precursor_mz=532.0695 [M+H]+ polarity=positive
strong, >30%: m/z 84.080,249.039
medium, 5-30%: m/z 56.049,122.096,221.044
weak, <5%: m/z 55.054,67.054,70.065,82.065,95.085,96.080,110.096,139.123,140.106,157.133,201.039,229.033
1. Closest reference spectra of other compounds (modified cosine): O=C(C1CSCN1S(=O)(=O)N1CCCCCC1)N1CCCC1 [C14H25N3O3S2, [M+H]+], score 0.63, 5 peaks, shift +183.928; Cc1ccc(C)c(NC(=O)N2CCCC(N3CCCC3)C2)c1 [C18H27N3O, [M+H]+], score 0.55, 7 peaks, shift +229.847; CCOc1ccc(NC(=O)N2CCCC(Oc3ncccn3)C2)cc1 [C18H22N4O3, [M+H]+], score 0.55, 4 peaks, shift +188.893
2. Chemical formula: C21H21F3IN3O2
3. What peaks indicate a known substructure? 84.080 = tetrahydropyridinium (piperidine type)
4. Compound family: Benzenoids > Benzene and substituted derivatives > Benzoic acids and derivatives
5. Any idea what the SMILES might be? Fc1ccc(C(=O)N2CC(O)(C3CCCCN3)C2)c(Nc2ccc(I)cc2F)c1F
6. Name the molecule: Cobimetinib
7. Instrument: Orbitrap ID-X
8. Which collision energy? NCE 60%
